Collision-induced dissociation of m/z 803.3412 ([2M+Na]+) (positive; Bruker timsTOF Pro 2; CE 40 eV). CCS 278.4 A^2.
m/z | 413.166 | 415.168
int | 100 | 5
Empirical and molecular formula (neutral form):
C21H24F2N2O3
